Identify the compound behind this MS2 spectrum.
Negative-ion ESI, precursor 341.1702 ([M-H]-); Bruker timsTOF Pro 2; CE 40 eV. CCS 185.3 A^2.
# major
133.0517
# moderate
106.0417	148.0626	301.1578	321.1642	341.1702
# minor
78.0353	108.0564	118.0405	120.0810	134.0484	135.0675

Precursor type [M-H]-; M(neutral) = 341.1702 + 1.0073 = 342.1775 Da.
45 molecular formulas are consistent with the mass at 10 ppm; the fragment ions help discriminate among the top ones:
C15H21F3N6 -1.5 ppm, 84%
C12H22N8O4 +3.1 ppm, 72%
C13H23FN8S +7.1 ppm, 71%
C17H22N6O2 -8.6 ppm, 72%
The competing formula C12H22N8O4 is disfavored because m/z 321.1642, explained by C15H21F3N6 as C15H19F2N6-, is not a subformula ion of it.
Most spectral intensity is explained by C15H21F3N6; it sits at -1.5 ppm with RDBE 7.
Explained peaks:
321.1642 C15H19F2N6-, loss of hydrogen fluoride (FH)
301.1578 C15H18FN6-, loss of F2H2
148.0626 C6H6N5-, loss of C9H14F3N
133.0517 C6H5N4-, loss of C9H15F3N2
120.0810 C8H10N-, loss of C7H10F3N5
Fragment-to-structure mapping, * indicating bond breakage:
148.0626 *Nc1ccc2nnc(C)n2n1
133.0517 *c1ccc2nnc(C)n2n1
Structure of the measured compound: 3-methyl-N-{2-[1-(2,2,2-trifluoroethyl)piperidin-4-yl]ethyl}-[1,2,4]triazolo[4,3-b]pyridazin-6-amine, C15H21F3N6, Cc1nnc2ccc(NCCC3CCN(CC(F)(F)F)CC3)nn12.
